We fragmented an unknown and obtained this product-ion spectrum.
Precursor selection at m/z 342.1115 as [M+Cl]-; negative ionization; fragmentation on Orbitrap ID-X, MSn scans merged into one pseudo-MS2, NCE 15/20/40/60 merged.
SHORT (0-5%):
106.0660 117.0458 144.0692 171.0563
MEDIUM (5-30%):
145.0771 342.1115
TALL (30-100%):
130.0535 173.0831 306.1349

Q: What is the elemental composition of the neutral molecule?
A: C17H17N5O
Q: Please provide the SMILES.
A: C(=O)(Nc1ccc(-n2cc(C)nn2)cc1)Nc1ccccc1C
Q: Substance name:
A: DDX3-IN-1
